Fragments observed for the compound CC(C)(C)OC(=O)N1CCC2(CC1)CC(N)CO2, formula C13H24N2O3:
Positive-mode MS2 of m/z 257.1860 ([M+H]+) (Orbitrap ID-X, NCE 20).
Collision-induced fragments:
- (60.0443,100)
- (96.0807,2)
- (98.0963,20)
- (128.1069,3)
- (157.1335,72)
- (201.1234,24)
